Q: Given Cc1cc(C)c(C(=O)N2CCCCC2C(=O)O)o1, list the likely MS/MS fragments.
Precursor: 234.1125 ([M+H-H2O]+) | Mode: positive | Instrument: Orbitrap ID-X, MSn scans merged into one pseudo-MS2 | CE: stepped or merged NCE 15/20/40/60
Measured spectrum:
# 30-100%
123.0439 [C7H7O2+]; 206.1176 [C12H16NO2+]
# 5-30%
67.0541 [C5H7+]; 234.1127 [C13H16NO3+]; 65.0385 [C5H5+]; 41.0386 [C3H5+]
# 0-5%
95.0490 [C6H7O+]
